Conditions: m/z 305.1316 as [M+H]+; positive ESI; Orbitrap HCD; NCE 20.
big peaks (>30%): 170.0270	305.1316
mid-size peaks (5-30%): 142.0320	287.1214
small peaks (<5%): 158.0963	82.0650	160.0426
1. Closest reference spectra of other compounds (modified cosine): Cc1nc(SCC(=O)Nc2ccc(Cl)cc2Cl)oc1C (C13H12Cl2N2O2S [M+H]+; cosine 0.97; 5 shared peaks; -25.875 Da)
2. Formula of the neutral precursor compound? C16H20N2O2S
3. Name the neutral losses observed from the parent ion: H2O (water) to 287.1214
4. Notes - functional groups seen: amide; thioether; benzene ring
5. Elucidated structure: Cc1cccc(CC)c1NC(=O)CSc1nc(C)c(C)o1
